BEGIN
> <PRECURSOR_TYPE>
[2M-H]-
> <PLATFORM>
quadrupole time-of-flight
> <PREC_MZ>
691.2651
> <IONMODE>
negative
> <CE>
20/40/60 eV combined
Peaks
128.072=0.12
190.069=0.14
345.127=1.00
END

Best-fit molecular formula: C18H22N2O3S. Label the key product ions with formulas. 190.069 C11H12NS-; 128.072 C6H10NO2-. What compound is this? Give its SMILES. CC1(C(=O)O)CCN(C(=O)CCCCc2nc3ccccc3s2)C1.
